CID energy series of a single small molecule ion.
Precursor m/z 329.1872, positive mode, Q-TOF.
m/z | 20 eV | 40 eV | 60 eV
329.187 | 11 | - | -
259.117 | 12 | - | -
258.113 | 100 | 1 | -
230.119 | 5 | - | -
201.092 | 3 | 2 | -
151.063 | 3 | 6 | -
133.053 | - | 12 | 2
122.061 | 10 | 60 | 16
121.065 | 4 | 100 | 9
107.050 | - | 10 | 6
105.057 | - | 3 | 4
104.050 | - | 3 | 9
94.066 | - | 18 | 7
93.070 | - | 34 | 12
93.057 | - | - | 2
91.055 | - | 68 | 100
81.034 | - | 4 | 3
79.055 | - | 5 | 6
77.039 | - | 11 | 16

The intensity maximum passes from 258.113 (C15H16NO3+) at low energy to 91.055 (C7H7+) at high energy.
Selected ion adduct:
[M+H]+
Annotate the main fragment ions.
258.113 C15H16NO3+; 133.053 C8H7NO+; 122.061 C7H8NO+; 121.065 C8H9O+; 107.050 C7H7O+; 94.066 C6H8N+; 93.070 C7H9+; 91.055 C7H7+
MolecularFormula:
C19H24N2O3
Name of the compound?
N-[2-(furan-2-yl)-2-(pyrrolidin-1-yl)ethyl]-2-(4-methylphenoxy)acetamide
Proposed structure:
c1cc(OCC(=O)NCC(c2ccco2)N2CCCC2)ccc1C
